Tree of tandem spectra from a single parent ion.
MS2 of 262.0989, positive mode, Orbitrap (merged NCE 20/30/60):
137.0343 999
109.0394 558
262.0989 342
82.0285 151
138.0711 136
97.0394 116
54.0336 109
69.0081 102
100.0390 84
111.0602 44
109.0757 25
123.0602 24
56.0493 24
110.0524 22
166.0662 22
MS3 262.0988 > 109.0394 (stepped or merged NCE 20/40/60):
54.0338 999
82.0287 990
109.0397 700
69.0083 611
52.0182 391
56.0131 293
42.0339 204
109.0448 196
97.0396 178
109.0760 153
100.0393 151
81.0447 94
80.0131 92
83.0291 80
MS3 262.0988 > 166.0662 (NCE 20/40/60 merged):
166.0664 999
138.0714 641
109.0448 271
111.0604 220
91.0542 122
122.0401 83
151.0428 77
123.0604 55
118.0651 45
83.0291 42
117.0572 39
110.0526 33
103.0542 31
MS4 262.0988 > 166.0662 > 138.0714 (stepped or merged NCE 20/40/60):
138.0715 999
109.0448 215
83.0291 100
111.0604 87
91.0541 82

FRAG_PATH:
C13H13FN3O2+ -(C8H8FNO)-> C5H5N2O+
C13H13FN3O2+ -(C4H4N2O)-> C9H9FNO+ -(CO)-> C8H9FN+
adduct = [M+H]+
formula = C13H12FN3O2
smiles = Cc1cc(NC(=O)Cn2cccnc2=O)ccc1F
